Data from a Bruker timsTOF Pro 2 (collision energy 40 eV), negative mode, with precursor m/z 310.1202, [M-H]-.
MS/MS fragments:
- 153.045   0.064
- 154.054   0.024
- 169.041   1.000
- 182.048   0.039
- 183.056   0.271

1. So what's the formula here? C17H17N3O3
2. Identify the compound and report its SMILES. N#Cc1cn(CC(=O)NCC2CCCO2)c2ccccc2c1=O
